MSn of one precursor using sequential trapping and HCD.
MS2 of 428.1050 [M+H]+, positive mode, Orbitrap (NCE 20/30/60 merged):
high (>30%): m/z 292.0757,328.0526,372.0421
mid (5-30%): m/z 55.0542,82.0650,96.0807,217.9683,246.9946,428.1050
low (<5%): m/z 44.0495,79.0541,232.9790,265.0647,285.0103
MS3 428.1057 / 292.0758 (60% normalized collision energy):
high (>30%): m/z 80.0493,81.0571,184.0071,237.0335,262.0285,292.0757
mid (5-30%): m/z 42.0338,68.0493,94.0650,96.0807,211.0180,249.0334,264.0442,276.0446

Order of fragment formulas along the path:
C18H21Cl2FN5O2+, minus C5H9ClO2 gives C13H12ClFN5+
1. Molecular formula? C18H20Cl2FN5O2
2. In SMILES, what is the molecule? CC(C)(C)OC(=O)N1C2CCC1CN(c1nc(Cl)nc3c(F)c(Cl)ncc13)C2
3. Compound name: TERT-BUTYL 3-(2,7-DICHLORO-8-FLUOROPYRIDO[4,3-D]PYRIMIDIN-4-YL)-3,8-DIAZABICYCLO[3.2.1]OCTANE-8-CARBOXYLATE
